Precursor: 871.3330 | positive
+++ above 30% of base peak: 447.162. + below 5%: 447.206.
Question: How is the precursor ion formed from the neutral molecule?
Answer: [2M+Na]+
Question: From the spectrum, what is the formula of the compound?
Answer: C20H23F3N4O3
Question: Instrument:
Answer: Bruker timsTOF Pro 2
Question: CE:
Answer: 60 eV
Question: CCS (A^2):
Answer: 291.5
